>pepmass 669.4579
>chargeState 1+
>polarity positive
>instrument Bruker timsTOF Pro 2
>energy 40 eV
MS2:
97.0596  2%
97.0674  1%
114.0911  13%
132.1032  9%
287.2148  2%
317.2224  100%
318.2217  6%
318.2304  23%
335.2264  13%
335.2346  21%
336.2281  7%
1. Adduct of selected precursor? [2M+H]+
2. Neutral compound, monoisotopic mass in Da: 334.2256
3. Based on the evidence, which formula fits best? C19H30N2O3
4. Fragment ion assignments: 335.2346 C19H31N2O3+, 317.2224 C19H29N2O2+, 114.0911 C6H12NO+
5. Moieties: alcohol; urea; benzene ring
6. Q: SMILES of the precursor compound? CCc1ccc(C(C)(C)CNC(=O)NCC2(O)CCOCC2)cc1
